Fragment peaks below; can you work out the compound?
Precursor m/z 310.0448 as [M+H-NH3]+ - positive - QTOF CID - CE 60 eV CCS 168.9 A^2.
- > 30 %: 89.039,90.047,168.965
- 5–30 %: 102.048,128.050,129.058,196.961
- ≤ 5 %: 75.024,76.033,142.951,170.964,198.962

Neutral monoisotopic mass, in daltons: 326.0630
Peak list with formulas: 196.961 C8H6BrO+; 168.965 C7H6Br+; 102.048 C8H6+; 90.047 C7H6+; 89.039 C7H5+
State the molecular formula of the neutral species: C14H19BrN2O2
Identify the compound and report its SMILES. CCCCN(CC(N)=O)C(=O)c1ccc(Br)cc1C
